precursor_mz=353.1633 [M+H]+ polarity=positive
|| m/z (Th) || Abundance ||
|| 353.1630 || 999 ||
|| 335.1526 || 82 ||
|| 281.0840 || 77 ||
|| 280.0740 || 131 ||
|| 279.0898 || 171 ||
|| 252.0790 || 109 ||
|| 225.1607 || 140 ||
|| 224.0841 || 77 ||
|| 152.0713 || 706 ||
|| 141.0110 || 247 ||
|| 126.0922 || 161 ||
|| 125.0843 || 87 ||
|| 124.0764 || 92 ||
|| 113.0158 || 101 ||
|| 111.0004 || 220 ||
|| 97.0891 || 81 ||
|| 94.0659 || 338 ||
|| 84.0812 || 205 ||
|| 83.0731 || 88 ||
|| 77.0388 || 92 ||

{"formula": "C18H25ClN2O3", "fragments": "152.0713 C8H10NO2+; 141.0110 C7H6ClO+; 111.0004 C6H4Cl+; 94.0659 C6H8N+; 84.0812 C5H10N+", "diagnostic_ions": "84.0812 = tetrahydropyridinium (piperidine type); 77.0388 = phenyl", "rdbe": "7", "smiles": "CC(C)CNC(=O)C1CCCN(C(=O)COc2ccc(Cl)cc2)C1", "instrument": "Bruker timsTOF Pro 2", "collision_energy": "stepped 20/40/60 eV", "ccs": "187.0"}
